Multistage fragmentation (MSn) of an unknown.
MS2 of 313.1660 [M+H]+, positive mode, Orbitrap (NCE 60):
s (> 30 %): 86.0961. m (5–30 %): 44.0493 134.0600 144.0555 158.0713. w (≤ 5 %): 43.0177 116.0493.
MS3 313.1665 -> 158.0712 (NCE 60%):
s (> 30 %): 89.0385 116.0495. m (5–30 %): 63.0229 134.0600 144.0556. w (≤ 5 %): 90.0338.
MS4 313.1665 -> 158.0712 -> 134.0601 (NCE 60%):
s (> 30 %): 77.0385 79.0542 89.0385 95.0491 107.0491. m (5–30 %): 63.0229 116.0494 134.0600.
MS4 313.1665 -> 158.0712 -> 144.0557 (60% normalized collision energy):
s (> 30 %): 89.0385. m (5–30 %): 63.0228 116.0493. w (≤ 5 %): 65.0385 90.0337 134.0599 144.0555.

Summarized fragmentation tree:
C17H21N4O2+ -(C8H13NO2)-> C9H8N3+ -(CH2)-> C8H6N3+
{"formula": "C17H20N4O2", "smiles": "CC(=O)NC(CC(C)C)c1nc(-c2ccc3[nH]ccc3c2)no1"}
